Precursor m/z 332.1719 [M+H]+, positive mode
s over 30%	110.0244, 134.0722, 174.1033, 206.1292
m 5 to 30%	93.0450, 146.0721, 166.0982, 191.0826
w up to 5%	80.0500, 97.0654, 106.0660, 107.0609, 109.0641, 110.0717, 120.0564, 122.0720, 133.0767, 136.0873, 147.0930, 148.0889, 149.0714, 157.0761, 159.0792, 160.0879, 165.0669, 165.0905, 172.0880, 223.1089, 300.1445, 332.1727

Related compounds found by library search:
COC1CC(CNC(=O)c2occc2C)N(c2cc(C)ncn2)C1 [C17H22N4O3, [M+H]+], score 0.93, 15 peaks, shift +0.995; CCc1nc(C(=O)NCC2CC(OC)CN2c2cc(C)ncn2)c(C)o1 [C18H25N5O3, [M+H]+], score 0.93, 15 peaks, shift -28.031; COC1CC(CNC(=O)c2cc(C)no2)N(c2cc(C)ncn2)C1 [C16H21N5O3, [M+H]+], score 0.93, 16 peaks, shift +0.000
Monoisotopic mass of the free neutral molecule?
331.1644
Formula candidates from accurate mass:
C16H21N5O3 (+0.6 ppm), C11H24F3N5OS (-2.2 ppm), C10H27Cl2N7O (-2.4 ppm), C11H21F4N5O2 (+4.5 ppm); 35 CHNOPSFCl formulas within 10 ppm
Formula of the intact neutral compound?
C16H21N5O3
Major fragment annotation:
206.1292 C11H16N3O+, 174.1033 C10H12N3+, 166.0982 C8H12N3O+, 134.0722 C7H8N3+, 110.0244 C5H4NO2+
Elucidated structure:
COC1CC(CNC(=O)c2coc(C)n2)N(c2cc(C)ncn2)C1
What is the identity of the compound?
N-{[(2S,4S)-4-methoxy-1-(6-methylpyrimidin-4-yl)pyrrolidin-2-yl]methyl}-2-methyl-1,3-oxazole-4-carboxamide
Which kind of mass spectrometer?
Bruker timsTOF Pro 2
Which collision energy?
40 eV
CCS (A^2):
177.5
